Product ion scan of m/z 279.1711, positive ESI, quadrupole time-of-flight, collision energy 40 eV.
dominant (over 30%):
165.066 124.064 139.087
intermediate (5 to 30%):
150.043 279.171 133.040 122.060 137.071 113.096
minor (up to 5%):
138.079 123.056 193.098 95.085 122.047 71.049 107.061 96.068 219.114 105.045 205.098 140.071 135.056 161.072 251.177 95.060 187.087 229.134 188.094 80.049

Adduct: [M+H]+
Neutral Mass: 278.1630
Precursor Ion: C15H23N2O3+
Fragments: 165.066 C8H9N2O2+; 139.087 C7H11N2O+; 124.064 C6H8N2O+
Formula: C15H22N2O3
Rdbe: 6
Groups: amide; methoxy; pyridine
Smiles: CCC1OCCCC1C(=O)Nc1ccc(OC)nc1C
Name: 2-ethyl-N-(6-methoxy-2-methylpyridin-3-yl)oxane-3-carboxamide
